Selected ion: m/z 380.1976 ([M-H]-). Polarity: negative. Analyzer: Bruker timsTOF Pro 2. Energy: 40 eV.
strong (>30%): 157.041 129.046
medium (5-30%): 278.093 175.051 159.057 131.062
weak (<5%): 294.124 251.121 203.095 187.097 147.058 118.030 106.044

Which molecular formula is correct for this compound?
C22H27N3O3
Can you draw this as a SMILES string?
c12ncccc1c(CC(=O)N(Cc1ccc(OC)cc1)C(CO)C(C)C)c[nH]2
